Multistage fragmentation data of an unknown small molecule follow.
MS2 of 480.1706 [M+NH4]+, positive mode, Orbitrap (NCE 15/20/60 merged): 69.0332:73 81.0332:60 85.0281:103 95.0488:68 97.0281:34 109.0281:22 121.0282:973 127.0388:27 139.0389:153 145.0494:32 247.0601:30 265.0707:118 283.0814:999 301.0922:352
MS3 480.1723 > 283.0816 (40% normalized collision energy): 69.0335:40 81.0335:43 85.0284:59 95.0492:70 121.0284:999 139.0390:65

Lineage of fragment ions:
C19H30NO13+ -(C6H15NO6)-> C13H15O7+
Formula: C19H26O13
Smiles: O=C(OCC1OC(OC2(CO)OC(CO)C(O)C2O)C(O)C(O)C1O)c1ccc(O)cc1
Main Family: Bignoniaceae
